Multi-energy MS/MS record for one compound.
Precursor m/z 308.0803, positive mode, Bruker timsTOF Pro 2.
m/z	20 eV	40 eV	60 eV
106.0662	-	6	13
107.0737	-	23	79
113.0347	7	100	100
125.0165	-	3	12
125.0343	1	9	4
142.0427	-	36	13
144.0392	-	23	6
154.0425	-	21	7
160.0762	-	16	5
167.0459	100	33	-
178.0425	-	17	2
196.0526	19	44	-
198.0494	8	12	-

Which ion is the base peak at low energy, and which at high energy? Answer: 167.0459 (C7H7N2O3+) and 113.0347 (C4H5N2O2+), respectively.
- Selected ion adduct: [M+H]+
- For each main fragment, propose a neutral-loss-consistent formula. 196.0526 C10H11ClNO+; 178.0425 C10H9ClN+; 167.0459 C7H7N2O3+; 160.0762 C10H10NO+; 154.0425 C8H9ClN+; 142.0427 C7H9ClN+; 125.0165 C7H6Cl+; 113.0347 C4H5N2O2+
- MolecularFormula: C14H14ClN3O3
- Candidate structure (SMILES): c1cc(=O)[nH]n(CCC(=O)Nc2ccc(C)c(Cl)c2)c1=O
